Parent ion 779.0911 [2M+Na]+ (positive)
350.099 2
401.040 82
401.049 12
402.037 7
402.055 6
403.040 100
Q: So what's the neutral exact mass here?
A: 378.0511
Q: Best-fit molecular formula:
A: C14H12Cl2N8O
Q: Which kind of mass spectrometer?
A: Bruker timsTOF Pro 2
Q: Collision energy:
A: 20 eV
